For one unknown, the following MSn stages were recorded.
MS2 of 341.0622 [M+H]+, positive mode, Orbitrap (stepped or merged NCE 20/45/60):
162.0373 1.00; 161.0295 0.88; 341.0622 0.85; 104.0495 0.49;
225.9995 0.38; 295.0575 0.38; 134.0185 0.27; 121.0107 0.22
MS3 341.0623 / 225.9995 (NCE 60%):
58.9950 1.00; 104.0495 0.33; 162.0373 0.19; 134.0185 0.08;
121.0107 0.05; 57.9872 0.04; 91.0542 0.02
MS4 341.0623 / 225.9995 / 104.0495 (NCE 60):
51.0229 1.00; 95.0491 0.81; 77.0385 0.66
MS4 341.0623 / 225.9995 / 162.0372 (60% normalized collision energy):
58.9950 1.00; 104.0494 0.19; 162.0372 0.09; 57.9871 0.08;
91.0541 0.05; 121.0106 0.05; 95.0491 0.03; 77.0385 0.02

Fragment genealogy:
C14H17N2O4S2+, minus C5H9NO2 gives C9H8NO2S2+, minus O2S gives C9H8NS+
Question: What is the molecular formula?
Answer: C14H16N2O4S2
Question: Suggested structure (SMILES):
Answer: CC(C)C(NS(=O)(=O)c1cnc(-c2ccccc2)s1)C(=O)O
